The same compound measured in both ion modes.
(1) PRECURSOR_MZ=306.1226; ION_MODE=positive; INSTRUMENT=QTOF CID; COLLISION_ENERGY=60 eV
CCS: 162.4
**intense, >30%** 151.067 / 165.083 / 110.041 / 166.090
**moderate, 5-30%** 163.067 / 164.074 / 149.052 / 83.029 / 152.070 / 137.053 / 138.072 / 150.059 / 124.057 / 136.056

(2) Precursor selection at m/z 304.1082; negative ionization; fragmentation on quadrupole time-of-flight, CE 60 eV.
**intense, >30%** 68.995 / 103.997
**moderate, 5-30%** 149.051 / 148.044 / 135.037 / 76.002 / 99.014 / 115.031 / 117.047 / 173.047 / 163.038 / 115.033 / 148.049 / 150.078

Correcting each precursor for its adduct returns 305.1153 from 306.1226 as [M+H]+, 305.1155 from 304.1082 as [M-H]-.
- Empirical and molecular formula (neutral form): C13H15F4N3O
- Which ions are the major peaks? from the [M-H]- precursor, 149.051 C8H6FN2-, 148.044 C8H5FN2-, 135.037 C4H5F2N2O-, 115.031 C7H3N2-, 68.995 CF3-
- Please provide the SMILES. C(C(=O)NCC(F)(F)F)N1CCN(C)c2cc(F)ccc21
